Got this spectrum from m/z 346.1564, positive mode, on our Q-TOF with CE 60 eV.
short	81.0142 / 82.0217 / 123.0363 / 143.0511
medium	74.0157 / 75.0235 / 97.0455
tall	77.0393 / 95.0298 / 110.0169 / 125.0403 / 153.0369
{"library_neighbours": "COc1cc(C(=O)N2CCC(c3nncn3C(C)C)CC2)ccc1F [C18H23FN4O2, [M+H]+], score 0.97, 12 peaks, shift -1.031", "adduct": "[M+H]+", "formula": "C18H20FN3O3", "precursor_ion": "C18H21FN3O3+", "smiles": "COc1cc(C(=O)N2CC3CCCC3(c3nnc(C)o3)C2)ccc1F"}
